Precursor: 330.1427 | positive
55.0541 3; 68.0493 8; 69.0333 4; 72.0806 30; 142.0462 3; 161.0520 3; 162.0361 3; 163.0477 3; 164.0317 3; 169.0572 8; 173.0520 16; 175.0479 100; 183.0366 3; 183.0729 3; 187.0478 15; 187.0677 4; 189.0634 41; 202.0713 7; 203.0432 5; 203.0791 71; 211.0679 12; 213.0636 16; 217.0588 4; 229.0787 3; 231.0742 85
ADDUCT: [M+H]+
NEUTRAL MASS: 329.1351
FORMULA: C15H18F3N3O2
PRECURSOR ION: C15H19F3N3O2+
FRAGMENTS: 231.0742 C10H10F3N2O+, 213.0636 C10H8F3N2+, 211.0679 C10H9F2N2O+, 203.0791 C9H10F3N2+, 189.0634 C8H8F3N2+, 187.0478 C8H6F3N2+, 175.0479 C7H6F3N2+, 72.0806 C4H10N+
SMILES: O=C(C1CN(c2cccc(C(F)(F)F)n2)CCO1)N1CCCC1
INSTRUMENT: Orbitrap ID-X
COLLISION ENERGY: NCE 60
